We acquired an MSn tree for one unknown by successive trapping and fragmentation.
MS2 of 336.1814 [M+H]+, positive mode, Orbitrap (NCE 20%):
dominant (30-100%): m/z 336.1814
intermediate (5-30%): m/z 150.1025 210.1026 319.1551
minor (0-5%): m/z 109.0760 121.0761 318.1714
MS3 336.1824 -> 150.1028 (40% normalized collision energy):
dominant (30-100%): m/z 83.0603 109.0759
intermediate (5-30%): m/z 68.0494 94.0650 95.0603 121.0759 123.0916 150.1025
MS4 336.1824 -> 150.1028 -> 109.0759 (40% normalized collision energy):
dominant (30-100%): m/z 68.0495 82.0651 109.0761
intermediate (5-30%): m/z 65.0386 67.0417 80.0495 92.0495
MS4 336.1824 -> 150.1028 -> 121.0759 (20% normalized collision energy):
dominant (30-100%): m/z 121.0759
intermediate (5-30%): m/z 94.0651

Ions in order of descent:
C19H22N5O+ -(C11H10N2O)-> C8H12N3+ -(C2H3N)-> C6H9N2+
C19H22N5O+ -(C11H10N2O)-> C8H12N3+ -(CH3N)-> C7H9N2+
1. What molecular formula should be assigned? C19H21N5O
2. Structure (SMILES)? Cc1cc(C(=O)N2CC(N)C(c3cn(C)cn3)C2)nc2ccccc12
